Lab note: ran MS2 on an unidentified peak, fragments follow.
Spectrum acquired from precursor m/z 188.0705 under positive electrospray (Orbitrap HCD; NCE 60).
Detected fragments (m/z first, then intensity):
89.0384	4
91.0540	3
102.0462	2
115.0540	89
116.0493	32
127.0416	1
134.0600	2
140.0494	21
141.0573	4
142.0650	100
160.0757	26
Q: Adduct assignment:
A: [M+H]+
Q: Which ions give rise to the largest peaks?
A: 160.0757 C10H10NO+; 142.0650 C10H8N+; 140.0494 C10H6N+
Q: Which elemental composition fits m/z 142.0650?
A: C10H8N+
Q: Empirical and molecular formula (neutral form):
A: C11H9NO2
Q: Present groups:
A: carboxylic acid; benzene ring; pyridine
Q: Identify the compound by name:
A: 6-methylquinoline-2-carboxylic acid
Q: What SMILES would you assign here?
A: Cc1ccc2nc(C(=O)O)ccc2c1
